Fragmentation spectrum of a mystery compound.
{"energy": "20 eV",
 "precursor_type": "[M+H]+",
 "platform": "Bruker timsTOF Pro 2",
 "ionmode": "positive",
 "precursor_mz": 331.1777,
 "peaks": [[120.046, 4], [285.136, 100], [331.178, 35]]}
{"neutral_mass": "330.1692", "precursor_ion": "C17H23N4O3+", "fragments": "285.136 C15H17N4O2+; 120.046 C7H6NO+", "neutral_losses": "C2H6O (ethanol) to 285.136", "formula": "C17H22N4O3", "smiles": "CCCCc1nc(NC(=O)c2cncc(C)c2)c(C(=O)OCC)[nH]1"}
